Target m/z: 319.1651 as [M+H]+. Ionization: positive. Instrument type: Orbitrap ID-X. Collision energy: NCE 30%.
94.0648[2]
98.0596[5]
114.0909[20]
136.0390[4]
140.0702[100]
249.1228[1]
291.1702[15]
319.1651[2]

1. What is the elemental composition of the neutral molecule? C17H22N2O4
2. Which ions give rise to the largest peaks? 291.1702 C16H23N2O3+; 140.0702 C7H10NO2+; 136.0390 C7H6NO2+; 114.0909 C6H12NO+; 98.0596 C5H8NO+
3. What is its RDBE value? 8
4. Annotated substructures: imide; tertiary amine; benzene ring; morpholine
5. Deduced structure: c1(OCCC)ccccc1N1C(=O)CC(N2CCOCC2)C1=O
